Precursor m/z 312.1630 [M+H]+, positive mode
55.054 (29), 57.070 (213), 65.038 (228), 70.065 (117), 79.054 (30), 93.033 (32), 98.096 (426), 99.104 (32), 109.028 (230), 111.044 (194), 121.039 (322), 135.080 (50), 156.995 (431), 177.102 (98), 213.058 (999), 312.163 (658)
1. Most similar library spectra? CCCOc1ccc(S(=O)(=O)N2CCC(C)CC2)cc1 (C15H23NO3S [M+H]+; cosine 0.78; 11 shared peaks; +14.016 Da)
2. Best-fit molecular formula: C16H25NO3S
3. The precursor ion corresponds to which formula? C16H26NO3S+
4. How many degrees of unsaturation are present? 5
5. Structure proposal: CCCCOc1ccc(S(=O)(=O)N2CCCCCC2)cc1
6. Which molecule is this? 1-((4-butoxyphenyl)sulfonyl)azepane
7. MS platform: Orbitrap ID-X
8. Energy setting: stepped or merged NCE 20/30/60
